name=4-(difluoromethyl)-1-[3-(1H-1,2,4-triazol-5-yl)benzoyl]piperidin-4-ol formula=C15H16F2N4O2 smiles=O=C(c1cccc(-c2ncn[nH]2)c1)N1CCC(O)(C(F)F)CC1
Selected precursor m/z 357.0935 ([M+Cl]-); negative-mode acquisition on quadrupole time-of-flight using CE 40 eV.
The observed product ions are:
STRONG (> 30 %): 253.110, 281.105, 321.116. MEDIUM (5–30 %): 143.050, 144.057, 187.062, 197.044, 279.084, 301.112. WEAK (≤ 5 %): 199.061, 208.074, 211.058, 251.095, 254.099, 263.085, 263.090, 263.095, 301.104.
